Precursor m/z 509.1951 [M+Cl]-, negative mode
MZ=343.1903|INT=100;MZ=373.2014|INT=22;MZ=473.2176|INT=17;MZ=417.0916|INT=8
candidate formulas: C26H34O8 (+0.7 ppm), C21H34F4O7 (+3.4 ppm), C23H26N10O2 (+3.5 ppm); 99 CHNOPSFCl formulas within 5 ppm
formula: C26H34O8
neutral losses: ClH (hydrogen chloride) to 473.2176
class: Steroids and steroid derivatives / Pregnane steroids
name: Methylprednisolone hemisuccinate
smiles: CC1CC2C(C(O)CC3(C)C2CCC3(O)C(=O)COC(=O)CCC(=O)O)C2(C)C=CC(=O)C=C12
instrument: Orbitrap ID-X
collision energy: 15% (normalized)
